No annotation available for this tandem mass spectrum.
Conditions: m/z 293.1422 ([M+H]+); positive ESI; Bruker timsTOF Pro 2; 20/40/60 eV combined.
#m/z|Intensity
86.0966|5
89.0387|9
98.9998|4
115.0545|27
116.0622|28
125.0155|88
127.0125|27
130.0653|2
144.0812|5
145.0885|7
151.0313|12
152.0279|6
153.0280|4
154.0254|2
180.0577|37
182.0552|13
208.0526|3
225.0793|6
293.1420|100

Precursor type [M+H]+; M(neutral) = 293.1422 - 1.0073 = 292.1349 Da.
25 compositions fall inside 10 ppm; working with C16H21ClN2O (+2.3 ppm; RDBE 7).
Main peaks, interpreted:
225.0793 C11H14ClN2O+, loss of C5H8
180.0577 C10H11ClN+, loss of C6H11NO
152.0279 C8H7ClN+, loss of C8H15NO
151.0313 C9H8Cl+, loss of C7H14N2O
145.0885 C10H11N+, loss of C6H11ClNO
125.0155 C7H6Cl+, loss of C9H16N2O; chlorobenzyl
116.0622 C9H8+, loss of C7H14ClN2O
115.0545 C9H7+, loss of C7H15ClN2O
89.0387 C7H5+, loss of C9H17ClN2O
Bond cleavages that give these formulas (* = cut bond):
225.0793 *NC(=O)CNC1(c2cccc(Cl)c2)CC1
180.0577 *CNC1(c2cccc(Cl)c2)CC1
151.0313 *C1(c2cccc(Cl)c2)CC1
145.0885 *CNC1(c2cccc(*)c2)CC1
The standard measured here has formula C16H21ClN2O and structure O=C(CNC1(c2cccc(Cl)c2)CC1)NC1CCCC1.
